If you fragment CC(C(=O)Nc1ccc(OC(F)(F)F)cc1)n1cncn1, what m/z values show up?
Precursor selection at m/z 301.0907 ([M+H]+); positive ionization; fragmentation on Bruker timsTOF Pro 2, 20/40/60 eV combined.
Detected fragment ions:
204.064 100 C9H9F3NO+
301.091 79 C12H12F3N4O2+
70.041 28 C2H4N3+
232.058 25 C10H9F3NO2+
118.065 16 C8H8N+
176.032 10 C7H5F3NO+
189.051 9
119.073 9
91.055 9
117.058 6
103.055 5
187.037 5
162.029 3
77.039 3
